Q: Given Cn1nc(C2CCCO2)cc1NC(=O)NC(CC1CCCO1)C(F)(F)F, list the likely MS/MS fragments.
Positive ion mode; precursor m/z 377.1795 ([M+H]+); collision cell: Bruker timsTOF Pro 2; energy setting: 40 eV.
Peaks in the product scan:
above 30% of base peak: 176.0824 [C9H10N3O+]; 194.0930. 5-30%: 133.0763 [C8H9N2+]; 135.0559; 136.0515; 150.1032; 164.0824 [C8H10N3O+]; 168.1137 [C8H14N3O+]. below 5%: 106.0652 [C7H8N+]; 138.1031 [C7H12N3+]; 174.0665 [C9H8N3O+].
CCS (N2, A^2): 189.4
